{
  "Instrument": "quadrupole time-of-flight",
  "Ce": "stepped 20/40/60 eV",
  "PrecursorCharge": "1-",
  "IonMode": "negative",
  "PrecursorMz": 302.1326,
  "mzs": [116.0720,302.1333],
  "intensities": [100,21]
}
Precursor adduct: [M-H]-. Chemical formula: C13H19F2N3O3. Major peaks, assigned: 116.0720 C5H10NO2-. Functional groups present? carboxylic acid, amide, pyrazole. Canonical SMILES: Cc1nn(C(F)F)c(C)c1CC(=O)NC(C(=O)O)C(C)C.
